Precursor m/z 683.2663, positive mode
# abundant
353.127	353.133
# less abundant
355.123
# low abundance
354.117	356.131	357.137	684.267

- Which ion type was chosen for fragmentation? [2M+Na]+
- Elemental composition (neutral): C18H22N2O2S
- Instrument: Bruker timsTOF Pro 2
- Which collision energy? 20 eV
- CCS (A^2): 247.1
